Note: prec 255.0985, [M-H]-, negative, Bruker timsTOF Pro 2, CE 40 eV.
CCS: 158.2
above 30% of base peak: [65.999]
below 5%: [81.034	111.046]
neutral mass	256.1059
formula	C11H16N2O5
fragments	111.046 C6H7O2-; 81.034 C5H5O-; 65.999 C3NO-
smiles	COc1cc(C(=O)NC2(CCO)CCOC2)on1
